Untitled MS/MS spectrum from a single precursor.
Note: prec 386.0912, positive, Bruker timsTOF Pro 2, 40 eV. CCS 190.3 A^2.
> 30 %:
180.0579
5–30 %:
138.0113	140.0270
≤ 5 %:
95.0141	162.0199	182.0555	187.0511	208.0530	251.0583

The [M+H]+ assignment implies a neutral mass of 386.0912 - 1.0073 = 385.0839 Da.
Within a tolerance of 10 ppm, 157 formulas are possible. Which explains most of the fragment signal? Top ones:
C14H13F2N5O6 +1.4 ppm, 100%
C17H15N5O4S -1.4 ppm, 100%
C11H14F3N5O7 -1.6 ppm, 100%
C19H16ClN3O4 +2.6 ppm, 100%
NOTE: C19H16ClN3O4 and C14H13F2N5O6 tie on coverage -> reporting C19H16ClN3O4 (+2.6 ppm, RDBE 13)
Top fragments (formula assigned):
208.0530 C11H11ClNO+, loss of C8H6N2O3
180.0579 C10H11ClN+, loss of C9H6N2O4
162.0199 C8H4NO3+, loss of C11H13ClN2O
140.0270 C7H7ClN+, loss of C12H10N2O4
138.0113 C7H5ClN+, loss of C12H12N2O4
Matched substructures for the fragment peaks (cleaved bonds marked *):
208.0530 *C1CCCN(c2ccccc2Cl)C1=O
162.0199 *C(=O)c1cc(-c2ccco2)on1
140.0270 *CN(*)c1ccccc1Cl
138.0113 *CN(*)c1ccccc1Cl
Record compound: N-[1-(2-chlorophenyl)-2-oxopiperidin-3-yl]-5-(furan-2-yl)-1,2-oxazole-3-carboxamide [C19H16ClN3O4] c1ccoc1-c1cc(C(=O)NC2CCCN(c3ccccc3Cl)C2=O)no1
